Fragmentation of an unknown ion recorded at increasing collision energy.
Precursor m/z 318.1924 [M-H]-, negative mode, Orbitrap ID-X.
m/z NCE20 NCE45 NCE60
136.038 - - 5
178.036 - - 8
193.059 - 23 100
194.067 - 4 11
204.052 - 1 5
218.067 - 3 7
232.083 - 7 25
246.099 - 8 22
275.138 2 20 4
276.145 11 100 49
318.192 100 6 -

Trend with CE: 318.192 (C16H24N5O2-) dominant early, 193.059 (C7H7N5O2-) dominant late.
FRAGMENTS: 276.145 C13H18N5O2-; 275.138 C13H17N5O2-; 246.099 C11H12N5O2-; 232.083 C10H10N5O2-; 194.067 C7H8N5O2-; 193.059 C7H7N5O2-
FORMULA: C16H25N5O2
SMILES: CC(C)n1c(NC2CCCCC2)nc2c1c(=O)n(C)c(=O)n2C
NAME: 8-(cyclohexylamino)-7-isopropyl-1,3-dimethyl-3,7-dihydro-1H-purine-2,6-dione
